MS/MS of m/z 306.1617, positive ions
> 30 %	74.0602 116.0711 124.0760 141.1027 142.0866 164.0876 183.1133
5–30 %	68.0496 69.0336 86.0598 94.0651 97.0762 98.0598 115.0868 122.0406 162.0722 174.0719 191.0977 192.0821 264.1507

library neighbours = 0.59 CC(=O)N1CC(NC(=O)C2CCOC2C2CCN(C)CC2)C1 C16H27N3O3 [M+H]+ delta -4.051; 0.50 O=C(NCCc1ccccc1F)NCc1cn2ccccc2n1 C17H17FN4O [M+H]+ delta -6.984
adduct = [M+H]+
candidate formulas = C17H24NO2P (-0.1 ppm), C16H20FN3O2 (+1.5 ppm), C13H21F2N3O3 (-2.2 ppm), C16H23N3OS (-5.8 ppm), C10H22F3N3O4 (-6.0 ppm); 20 CHNOPSFCl formulas within 10 ppm
formula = C16H20FN3O2
groups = amide, aniline nitrogen, benzene ring, pyrrolidine, aryl fluoride
name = N-(1-acetylazetidin-3-yl)-1-(2-fluorophenyl)pyrrolidine-3-carboxamide
smiles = CC(=O)N1CC(NC(=O)C2CCN(c3ccccc3F)C2)C1
instrument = Bruker timsTOF Pro 2
collision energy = 40 eV
ccs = 161.0
